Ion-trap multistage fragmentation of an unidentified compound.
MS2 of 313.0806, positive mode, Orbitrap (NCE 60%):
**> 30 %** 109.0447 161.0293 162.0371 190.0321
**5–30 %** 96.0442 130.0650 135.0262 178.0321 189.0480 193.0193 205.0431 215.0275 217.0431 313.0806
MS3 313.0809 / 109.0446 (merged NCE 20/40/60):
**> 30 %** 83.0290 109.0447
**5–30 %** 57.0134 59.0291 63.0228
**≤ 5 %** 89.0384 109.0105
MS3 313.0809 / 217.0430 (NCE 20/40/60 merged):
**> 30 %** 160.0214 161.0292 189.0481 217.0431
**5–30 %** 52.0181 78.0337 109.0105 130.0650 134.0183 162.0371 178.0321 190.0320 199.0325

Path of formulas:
C17H14FN2OS+, minus C10H8N2OS gives C7H6F+
C17H14FN2OS+, minus C6H5F gives C11H9N2OS+
- How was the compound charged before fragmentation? [M+H]+
- What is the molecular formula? C17H13FN2OS
- Name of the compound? N-[(4-FLUOROPHENYL)METHYL]-6-(THIOPHEN-3-YL)PYRIDINE-3-CARBOXAMIDE
- Give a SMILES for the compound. O=C(NCc1ccc(F)cc1)c1ccc(-c2ccsc2)nc1
